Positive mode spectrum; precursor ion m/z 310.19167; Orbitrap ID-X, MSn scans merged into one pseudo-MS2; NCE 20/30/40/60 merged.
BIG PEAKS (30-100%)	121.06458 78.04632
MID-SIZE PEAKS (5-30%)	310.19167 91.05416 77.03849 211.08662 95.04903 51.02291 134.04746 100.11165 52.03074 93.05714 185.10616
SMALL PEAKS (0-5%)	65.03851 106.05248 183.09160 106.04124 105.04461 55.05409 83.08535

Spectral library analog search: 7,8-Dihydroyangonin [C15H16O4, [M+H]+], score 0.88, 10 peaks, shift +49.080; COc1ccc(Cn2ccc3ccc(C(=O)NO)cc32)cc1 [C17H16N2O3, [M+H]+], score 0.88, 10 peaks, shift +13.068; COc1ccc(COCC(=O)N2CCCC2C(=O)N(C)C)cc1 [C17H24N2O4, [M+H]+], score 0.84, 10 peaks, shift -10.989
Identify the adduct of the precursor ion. [M+H]+
Which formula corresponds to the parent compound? C19H23N3O
Any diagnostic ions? 77.03849 = phenyl
Write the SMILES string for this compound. O=C(Nc1ccc(Nc2ccccc2)cc1)NC1CCCCC1
